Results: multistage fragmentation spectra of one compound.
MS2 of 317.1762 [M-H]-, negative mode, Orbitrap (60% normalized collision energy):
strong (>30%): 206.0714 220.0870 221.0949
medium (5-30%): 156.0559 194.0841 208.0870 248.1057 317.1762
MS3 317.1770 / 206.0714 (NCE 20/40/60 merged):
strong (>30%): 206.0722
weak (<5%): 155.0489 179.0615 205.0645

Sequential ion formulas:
C20H21N4-, minus C7H13N gives C13H8N3-
Question: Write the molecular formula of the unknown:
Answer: C20H22N4
Question: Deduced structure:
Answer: CCCc1cc(NC2CCCC2)n2c(nc3ccccc32)c1C#N
